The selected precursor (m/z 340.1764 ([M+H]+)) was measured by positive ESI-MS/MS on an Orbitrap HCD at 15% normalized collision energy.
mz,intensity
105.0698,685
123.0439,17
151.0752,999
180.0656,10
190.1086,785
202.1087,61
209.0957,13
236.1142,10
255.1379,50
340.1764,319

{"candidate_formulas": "C18H21N5O2 (-1.2 ppm), C13H22ClN9 (+1.3 ppm), C15H27F2NO3S (+3.4 ppm), C12H27Cl2N7 (-4.1 ppm); 17 CHNOPSFCl formulas within 5 ppm", "formula": "C18H21N5O2", "precursor_ion": "C18H22N5O2+", "smiles": "n1[nH]nnc1NCc1cccc(OCC)c1OCc1ccc(C)cc1"}
